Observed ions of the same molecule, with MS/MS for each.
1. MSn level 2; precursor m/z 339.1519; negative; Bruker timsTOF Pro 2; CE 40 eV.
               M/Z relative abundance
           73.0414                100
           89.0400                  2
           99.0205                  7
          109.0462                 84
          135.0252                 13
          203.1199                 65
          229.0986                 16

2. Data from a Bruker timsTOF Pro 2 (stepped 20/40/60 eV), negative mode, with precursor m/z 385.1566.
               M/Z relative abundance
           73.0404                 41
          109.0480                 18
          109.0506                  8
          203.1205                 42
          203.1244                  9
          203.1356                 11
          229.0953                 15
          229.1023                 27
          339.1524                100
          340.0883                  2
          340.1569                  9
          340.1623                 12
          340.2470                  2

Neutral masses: 340.1592 from 339.1519 as [M-H]-; 340.1584 from 385.1566 as [M+HCOO]-.
Molecular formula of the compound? C20H21FN2O2. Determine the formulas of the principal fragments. from the [M-H]- precursor, 229.0986 C13H13N2O2-, 135.0252 C8H4FO-, 109.0462 C7H6F-, 99.0205 C3H3N2O2-, 73.0414 C2H5N2O-. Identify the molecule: 2-(3-fluorophenyl)-N-{[(1,2,3,4-tetrahydronaphthalen-1-yl)carbamoyl]methyl}acetamide. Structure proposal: O=C(Cc1cccc(F)c1)NCC(=O)NC1CCCc2ccccc21.
